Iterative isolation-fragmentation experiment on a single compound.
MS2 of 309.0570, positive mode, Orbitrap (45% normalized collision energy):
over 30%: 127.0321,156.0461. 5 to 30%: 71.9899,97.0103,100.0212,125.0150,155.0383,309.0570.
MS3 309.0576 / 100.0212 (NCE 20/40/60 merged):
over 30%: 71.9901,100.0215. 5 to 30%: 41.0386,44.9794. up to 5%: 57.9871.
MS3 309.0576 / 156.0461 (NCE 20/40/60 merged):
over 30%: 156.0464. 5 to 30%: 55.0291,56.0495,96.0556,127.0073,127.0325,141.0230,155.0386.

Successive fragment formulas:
C13H14ClN4OS+, minus C8H6ClO gives C5H8N4S+
Adduct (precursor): [M+H]+
Formula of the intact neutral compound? C13H13ClN4OS
Annotation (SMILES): O=C(CSC1=NNC2=NCCCN21)c1ccc(Cl)cc1
